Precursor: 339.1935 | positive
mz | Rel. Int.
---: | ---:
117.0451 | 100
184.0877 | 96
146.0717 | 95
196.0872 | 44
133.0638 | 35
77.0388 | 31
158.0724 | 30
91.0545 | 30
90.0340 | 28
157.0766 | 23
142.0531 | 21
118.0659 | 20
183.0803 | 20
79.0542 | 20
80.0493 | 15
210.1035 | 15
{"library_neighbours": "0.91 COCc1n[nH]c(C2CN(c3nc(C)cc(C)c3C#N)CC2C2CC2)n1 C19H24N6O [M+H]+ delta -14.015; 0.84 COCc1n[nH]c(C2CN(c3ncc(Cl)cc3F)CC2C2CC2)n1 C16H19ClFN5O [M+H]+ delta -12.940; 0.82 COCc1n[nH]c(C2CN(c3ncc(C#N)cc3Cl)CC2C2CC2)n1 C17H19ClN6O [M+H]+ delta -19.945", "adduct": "[M+H]+", "formula": "C18H22N6O", "precursor_ion": "C18H23N6O+", "smiles": "n1c(N2CC(c3nc(COC)n[nH]3)C(C3CC3)C2)ccc(C#N)c1C", "instrument": "Bruker timsTOF Pro 2", "collision_energy": "60 eV", "ccs": "190.2"}
